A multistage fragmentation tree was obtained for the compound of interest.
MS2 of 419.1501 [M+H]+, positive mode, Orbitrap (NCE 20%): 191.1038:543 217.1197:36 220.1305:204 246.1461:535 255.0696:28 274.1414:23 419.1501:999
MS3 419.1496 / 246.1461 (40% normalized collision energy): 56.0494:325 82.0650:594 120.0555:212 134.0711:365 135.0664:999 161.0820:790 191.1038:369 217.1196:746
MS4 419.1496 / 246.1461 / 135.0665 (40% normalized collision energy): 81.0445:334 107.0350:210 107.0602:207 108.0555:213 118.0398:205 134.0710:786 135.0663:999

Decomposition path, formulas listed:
C18H21ClFN8O+, minus C7H5ClFNO gives C11H16N7+
{"formula": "C18H20ClFN8O", "smiles": "CCn1nnc2c(N3CCN(CC(=O)Nc4ccc(F)c(Cl)c4)CC3)ncnc21"}
